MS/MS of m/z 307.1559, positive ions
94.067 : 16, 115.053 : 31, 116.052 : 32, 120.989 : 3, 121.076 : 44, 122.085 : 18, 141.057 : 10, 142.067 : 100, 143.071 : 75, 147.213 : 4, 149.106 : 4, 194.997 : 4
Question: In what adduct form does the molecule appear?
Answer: [M+H]+
Question: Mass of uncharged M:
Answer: 306.1481
Question: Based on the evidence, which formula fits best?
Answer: C18H18N4O
Question: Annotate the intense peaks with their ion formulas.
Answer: 142.067 C10H8N+, 122.085 C7H10N2+, 121.076 C7H9N2+
Question: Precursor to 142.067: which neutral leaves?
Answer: C8H11N3O
Question: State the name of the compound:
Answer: N-[(quinolin-6-yl)methyl]-5H,6H,7H,8H-imidazo[1,5-a]pyridine-7-carboxamide
Question: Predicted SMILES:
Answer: O=C(NCc1ccc2ncccc2c1)C1CCn2cncc2C1
Question: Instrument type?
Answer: Bruker timsTOF Pro 2
Question: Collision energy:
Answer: 60 eV
Question: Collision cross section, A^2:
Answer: 186.4
